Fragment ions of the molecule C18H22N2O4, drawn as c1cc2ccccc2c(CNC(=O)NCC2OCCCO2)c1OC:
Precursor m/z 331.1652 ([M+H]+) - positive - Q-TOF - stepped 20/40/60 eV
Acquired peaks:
strong (>30%): 141.071 171.081
medium (5-30%): 85.040 97.040 115.055 118.087 143.086 173.092 331.166
weak (<5%): 101.060 128.062 144.066
